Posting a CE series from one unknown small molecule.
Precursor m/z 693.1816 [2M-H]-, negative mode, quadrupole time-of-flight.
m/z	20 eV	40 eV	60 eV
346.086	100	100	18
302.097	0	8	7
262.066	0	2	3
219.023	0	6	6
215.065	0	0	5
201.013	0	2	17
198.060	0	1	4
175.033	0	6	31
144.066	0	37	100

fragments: 201.013 C10H5N2OS-; 175.033 C9H7N2S-; 144.066 C6H10NO3-
formula: C16H17N3O4S
smiles: O=C(O)CC1CN(C(=O)Cc2csc(-c3cccnc3)n2)CCO1
name: 2-(4-{2-[2-(pyridin-3-yl)-1,3-thiazol-4-yl]acetyl}morpholin-2-yl)acetic acid
